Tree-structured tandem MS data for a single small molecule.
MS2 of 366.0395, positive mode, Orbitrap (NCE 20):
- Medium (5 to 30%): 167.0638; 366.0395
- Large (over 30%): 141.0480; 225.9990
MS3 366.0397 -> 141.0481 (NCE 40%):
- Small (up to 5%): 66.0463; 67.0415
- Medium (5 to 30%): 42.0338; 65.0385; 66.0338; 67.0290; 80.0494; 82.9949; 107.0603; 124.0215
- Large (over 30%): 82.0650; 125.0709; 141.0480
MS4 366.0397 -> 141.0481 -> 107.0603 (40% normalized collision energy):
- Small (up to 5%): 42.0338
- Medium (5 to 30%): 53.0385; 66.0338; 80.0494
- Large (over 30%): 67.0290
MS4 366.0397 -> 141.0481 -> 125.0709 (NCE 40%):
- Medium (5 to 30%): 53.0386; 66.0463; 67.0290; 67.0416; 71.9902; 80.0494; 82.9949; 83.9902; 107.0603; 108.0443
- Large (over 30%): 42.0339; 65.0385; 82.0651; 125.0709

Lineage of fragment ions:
C15H16N3O2S3+ -(C9H7NO2S2)-> C6H9N2S+ -(H2S)-> C6H7N2+
adduct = [M+H]+
formula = C15H15N3O2S3
smiles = Cc1cc(C)nc(SCCS(=O)(=O)c2nc3ccccc3s2)n1
